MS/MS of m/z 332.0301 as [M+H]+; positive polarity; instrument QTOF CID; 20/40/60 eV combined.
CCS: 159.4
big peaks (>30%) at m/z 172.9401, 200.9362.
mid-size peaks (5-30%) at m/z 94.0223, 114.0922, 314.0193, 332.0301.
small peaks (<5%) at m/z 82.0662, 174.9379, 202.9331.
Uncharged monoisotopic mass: 331.0219. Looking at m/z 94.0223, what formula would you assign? C6H3F+. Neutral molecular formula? C13H15BrFNO3. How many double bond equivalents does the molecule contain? 6. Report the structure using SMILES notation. COC1CC(CO)N(C(=O)c2ccc(F)cc2Br)C1. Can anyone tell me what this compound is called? [(2S,4S)-1-(2-bromo-4-fluorobenzoyl)-4-methoxypyrrolidin-2-yl]methanol.
